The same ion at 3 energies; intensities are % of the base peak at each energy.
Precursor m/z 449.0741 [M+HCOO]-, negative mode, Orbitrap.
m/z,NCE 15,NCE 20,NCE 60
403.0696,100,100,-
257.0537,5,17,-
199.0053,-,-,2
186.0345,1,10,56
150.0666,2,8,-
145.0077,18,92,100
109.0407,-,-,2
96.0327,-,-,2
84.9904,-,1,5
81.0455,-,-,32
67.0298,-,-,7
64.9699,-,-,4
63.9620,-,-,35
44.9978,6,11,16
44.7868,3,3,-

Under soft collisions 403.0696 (C15H14F3N4O4S-) leads; under hard collisions 145.0077 (C4H5N2O2S-) leads.
- For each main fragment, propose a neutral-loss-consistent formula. 403.0696 C15H14F3N4O4S-, 186.0345 C6H8N3O2S-, 145.0077 C4H5N2O2S-, 81.0455 C4H5N2-, 63.9620 O2S-
- Proposed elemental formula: C15H15F3N4O4S
- Can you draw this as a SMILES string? Cn1cnc(S(=O)(=O)NC2CCN(c3cccc(OC(F)(F)F)c3)C2=O)c1
